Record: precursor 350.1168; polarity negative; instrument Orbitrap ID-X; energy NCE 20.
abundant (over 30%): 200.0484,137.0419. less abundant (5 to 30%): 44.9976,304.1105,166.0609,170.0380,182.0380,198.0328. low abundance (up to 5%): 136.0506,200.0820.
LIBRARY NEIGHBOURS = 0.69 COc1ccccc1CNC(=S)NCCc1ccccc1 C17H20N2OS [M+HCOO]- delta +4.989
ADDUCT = [M+HCOO]-
FORMULA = C15H19N3O2S
PRECURSOR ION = C16H20N3O4S-
FRAGMENTS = 304.1105 C15H18N3O2S-, 200.0484 C7H10N3O2S-, 137.0419 C8H9S-
SMILES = CNC(=O)Cn1c(CO)cnc1SCc1ccccc1C
